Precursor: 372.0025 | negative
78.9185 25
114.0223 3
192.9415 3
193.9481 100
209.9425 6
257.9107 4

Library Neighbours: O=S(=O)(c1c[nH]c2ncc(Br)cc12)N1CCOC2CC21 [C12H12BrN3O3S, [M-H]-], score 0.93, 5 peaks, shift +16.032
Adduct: [M-H]-
Formula: C13H16BrN3O3S
Precursor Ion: C13H15BrN3O3S-
Diagnostic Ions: 78.9185 = bromide
Smiles: CCOC1(C)CN(S(=O)(=O)c2c[nH]c3ncc(Br)cc23)C1
Instrument: Bruker timsTOF Pro 2
Collision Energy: 60 eV
Ccs: 169.6
